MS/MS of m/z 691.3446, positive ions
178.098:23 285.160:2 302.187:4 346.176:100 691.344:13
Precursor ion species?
[2M+H]+
What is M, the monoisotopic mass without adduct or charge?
345.1689
Elemental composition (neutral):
C18H23N3O4
Give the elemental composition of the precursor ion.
C36H47N6O8+
SMILES:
NC(=O)N1CCc2ccc(NC(=O)C3(C(=O)O)CCCCCC3)cc21
Which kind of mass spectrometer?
Bruker timsTOF Pro 2
Energy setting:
20 eV
Collision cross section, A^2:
266.6
